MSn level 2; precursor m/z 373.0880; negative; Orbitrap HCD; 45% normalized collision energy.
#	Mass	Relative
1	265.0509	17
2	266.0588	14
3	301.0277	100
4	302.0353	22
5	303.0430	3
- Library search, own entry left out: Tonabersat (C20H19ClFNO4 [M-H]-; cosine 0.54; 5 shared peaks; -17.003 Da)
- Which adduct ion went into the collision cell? [M-H]-
- Formula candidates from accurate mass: C18H16ClFN4O2 (+1.9 ppm), C16H12F6N4 (-3.6 ppm), C17H24FO2PS2 (+3.6 ppm), C21H15ClN4O (+4.9 ppm); 73 CHNOPSFCl formulas within 5 ppm
- Elemental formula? C18H16ClFN4O2
- Can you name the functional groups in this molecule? aniline nitrogen, benzene ring, pyrimidine, aryl fluoride, aryl chloride
- Write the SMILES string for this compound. Nc1cc2c(Nc3ccc(F)c(Cl)c3)ncnc2cc1OC1CCOC1
